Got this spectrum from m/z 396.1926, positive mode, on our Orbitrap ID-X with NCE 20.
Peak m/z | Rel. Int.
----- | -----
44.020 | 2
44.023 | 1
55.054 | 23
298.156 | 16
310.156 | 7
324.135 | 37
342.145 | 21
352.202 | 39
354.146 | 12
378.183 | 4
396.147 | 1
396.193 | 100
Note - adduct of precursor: [M+H]+
Formula: C22H25N3O4
2D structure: O=C1Nc2nc(-c3c(O)cccc3OCC3CC3)cc(C3CCCNC3)c2CO1
